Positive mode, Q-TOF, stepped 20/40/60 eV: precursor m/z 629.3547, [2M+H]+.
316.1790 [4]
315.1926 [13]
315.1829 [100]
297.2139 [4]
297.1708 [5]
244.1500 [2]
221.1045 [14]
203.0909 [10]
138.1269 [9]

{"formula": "C17H22N4O2", "smiles": "Cn1cnc2c(C(=O)N3CCOC4(CCCCC4)C3)ccnc21"}
